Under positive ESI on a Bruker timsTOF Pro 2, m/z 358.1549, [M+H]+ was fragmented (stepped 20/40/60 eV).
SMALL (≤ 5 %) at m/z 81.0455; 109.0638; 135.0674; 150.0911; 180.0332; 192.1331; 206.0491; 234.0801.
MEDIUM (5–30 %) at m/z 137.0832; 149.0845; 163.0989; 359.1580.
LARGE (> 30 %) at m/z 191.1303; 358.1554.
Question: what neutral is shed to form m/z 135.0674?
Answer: C11H14ClN3
Question: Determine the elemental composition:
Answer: C17H20ClN7
Question: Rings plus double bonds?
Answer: 11
Question: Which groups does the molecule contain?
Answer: aniline nitrogen, nitrile, pyridine, pyrrolidine, pyrimidine, aryl chloride
Question: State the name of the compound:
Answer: 5-chloro-2-methyl-6-[({1-[6-(methylamino)pyrimidin-4-yl]pyrrolidin-2-yl}methyl)amino]pyridine-3-carbonitrile
Question: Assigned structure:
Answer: n1c(C)c(C#N)cc(Cl)c1NCC1CCCN1c1cc(NC)ncn1
